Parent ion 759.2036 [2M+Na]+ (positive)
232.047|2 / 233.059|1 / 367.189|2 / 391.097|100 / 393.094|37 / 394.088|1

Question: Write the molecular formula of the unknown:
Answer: C16H21ClN4O2S
Question: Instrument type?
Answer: Bruker timsTOF Pro 2
Question: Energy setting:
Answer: 20/40/60 eV combined
Question: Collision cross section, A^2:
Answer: 260.1
